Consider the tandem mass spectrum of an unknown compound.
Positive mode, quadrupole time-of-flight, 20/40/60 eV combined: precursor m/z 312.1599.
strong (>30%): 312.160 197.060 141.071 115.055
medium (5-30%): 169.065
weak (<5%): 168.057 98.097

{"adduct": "[M+H]+", "formula": "C19H21NO3", "groups": "amide, alcohol, benzene ring, pyrrolidine", "smiles": "CC1CN(C(=O)c2cccc(Oc3ccccc3)c2)CC1CO", "name": "rac-[(3R,4R)-4-methyl-1-(3-phenoxybenzoyl)pyrrolidin-3-yl]methanol"}
